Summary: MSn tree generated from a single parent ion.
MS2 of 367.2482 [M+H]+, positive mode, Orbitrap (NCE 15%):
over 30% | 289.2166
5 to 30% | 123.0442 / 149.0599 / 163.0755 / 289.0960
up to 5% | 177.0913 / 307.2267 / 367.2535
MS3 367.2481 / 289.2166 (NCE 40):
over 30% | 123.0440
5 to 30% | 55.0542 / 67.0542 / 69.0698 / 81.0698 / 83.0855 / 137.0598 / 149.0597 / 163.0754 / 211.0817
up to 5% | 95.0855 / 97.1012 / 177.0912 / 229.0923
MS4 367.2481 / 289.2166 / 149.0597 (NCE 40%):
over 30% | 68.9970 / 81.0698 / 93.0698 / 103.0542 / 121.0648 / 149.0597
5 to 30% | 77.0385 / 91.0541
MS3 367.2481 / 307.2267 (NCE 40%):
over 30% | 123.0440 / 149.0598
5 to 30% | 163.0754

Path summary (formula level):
C21H35O5+, minus C2H6O3 gives C19H29O2+, minus C10H20 gives C9H9O2+
C21H35O5+, minus C2H4O2 gives C19H31O3+
{"formula": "C21H34O5", "class": "Lipids and lipid-like molecules > Fatty Acyls > Fatty alcohols", "name": "[(2R,12S)-1-(3,5-dihydroxyphenyl)-12-hydroxytridecan-2-yl] acetate", "smiles": "c1(O)cc(O)cc(CC(CCCCCCCCCC(C)O)OC(C)=O)c1"}
